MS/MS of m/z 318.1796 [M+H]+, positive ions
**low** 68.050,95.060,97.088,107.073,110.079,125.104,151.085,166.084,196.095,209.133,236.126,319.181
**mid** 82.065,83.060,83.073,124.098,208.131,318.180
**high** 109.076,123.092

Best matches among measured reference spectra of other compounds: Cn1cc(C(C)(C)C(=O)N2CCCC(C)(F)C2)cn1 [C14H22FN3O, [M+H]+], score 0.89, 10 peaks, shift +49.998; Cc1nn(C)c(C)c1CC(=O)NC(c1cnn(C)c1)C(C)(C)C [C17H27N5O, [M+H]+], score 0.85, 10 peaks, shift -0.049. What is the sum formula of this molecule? C15H22F3N3O. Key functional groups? amide; piperidine; pyrazole; trifluoromethyl. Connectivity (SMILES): Cn1cc(C(C)(C)C(=O)N2CCCC(CC(F)(F)F)C2)cn1. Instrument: Bruker timsTOF Pro 2. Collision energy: 40 eV. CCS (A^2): 172.4.
